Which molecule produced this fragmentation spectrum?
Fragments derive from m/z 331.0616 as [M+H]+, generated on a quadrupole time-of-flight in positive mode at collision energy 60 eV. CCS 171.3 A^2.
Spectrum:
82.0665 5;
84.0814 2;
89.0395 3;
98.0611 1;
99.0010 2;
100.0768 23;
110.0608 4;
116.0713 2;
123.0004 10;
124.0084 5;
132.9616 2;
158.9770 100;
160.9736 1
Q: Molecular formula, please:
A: C14H16Cl2N2O3
Q: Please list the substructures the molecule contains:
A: amide; alcohol; benzene ring; piperidine; aryl chloride
Q: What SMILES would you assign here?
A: NC(=O)C1(O)CCCN(C(=O)Cc2ccc(Cl)cc2Cl)C1
